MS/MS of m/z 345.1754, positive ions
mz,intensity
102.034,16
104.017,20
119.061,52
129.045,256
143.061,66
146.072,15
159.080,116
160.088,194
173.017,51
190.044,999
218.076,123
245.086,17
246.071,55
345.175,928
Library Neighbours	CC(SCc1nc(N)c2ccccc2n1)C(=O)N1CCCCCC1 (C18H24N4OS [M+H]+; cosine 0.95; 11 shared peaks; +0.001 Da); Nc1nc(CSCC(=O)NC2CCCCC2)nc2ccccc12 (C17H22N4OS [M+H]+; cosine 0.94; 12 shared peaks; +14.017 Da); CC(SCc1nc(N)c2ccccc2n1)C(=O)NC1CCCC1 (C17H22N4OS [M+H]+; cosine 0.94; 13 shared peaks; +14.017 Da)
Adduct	[M+H]+
Neutral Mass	344.1671
Formula	C18H24N4OS
Fragments	246.071 C12H12N3OS+, 218.076 C11H12N3S+, 190.044 C9H8N3S+, 173.017 C9H5N2S+, 160.088 C9H10N3+, 143.061 C9H7N2+, 129.045 C8H5N2+
Groups	amide, thioether, benzene ring, pyrimidine
Smiles	CC(SCc1nc(N)c2ccccc2n1)C(=O)NC1CCCCC1
Instrument	Bruker timsTOF Pro 2
Collision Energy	20/40/60 eV combined
Ccs	185.2
